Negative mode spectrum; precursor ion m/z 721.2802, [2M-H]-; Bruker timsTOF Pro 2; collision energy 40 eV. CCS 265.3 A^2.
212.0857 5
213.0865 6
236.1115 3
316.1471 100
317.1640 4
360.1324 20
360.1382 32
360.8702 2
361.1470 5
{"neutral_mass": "361.1426", "formula": "C21H19N3O3", "smiles": "O=C(O)c1cnc(C(=O)N(CCc2ccccc2)Cc2ccccc2)cn1"}
